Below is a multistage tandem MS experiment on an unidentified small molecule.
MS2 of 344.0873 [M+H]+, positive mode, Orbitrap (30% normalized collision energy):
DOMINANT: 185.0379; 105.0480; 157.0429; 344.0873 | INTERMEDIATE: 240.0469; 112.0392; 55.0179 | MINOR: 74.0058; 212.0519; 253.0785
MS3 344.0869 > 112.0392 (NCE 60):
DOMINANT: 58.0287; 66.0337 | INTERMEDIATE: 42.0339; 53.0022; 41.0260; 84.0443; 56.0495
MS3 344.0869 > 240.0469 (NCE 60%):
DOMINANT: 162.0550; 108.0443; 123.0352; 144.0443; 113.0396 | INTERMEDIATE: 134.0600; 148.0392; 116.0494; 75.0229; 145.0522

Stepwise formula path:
C14H16F2N3O3S+ -(C9H10F2N2OS)-> C5H6NO2+
C14H16F2N3O3S+ -(C3H8N2S)-> C11H8F2NO3+
Q: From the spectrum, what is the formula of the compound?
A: C14H15F2N3O3S
Q: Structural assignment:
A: CN=C1SC(CC(=O)Nc2ccc(OC(F)F)cc2)C(=O)N1C
